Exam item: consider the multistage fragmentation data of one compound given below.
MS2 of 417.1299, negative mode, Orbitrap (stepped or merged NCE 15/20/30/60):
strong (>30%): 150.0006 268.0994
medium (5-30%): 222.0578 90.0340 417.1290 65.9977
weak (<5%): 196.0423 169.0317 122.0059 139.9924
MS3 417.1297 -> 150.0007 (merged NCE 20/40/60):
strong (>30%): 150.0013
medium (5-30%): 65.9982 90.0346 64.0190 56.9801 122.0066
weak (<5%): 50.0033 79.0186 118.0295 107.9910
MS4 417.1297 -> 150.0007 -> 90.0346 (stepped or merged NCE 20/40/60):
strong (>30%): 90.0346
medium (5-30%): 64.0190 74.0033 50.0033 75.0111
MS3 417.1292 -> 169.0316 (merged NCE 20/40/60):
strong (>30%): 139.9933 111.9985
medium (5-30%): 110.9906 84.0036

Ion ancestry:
C21H25N2O3S2- -(C14H21NO2S)-> C7H4NOS- -(COS)-> C6H4N-
C21H25N2O3S2- -(C13H16N2OS)-> C8H9O2S-
ADDUCT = [M-H]-
FORMULA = C21H26N2O3S2
SMILES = CCOC(=O)c1c(NC(=S)NCc2ccccc2)sc2c1CC(C)(CC)OC2
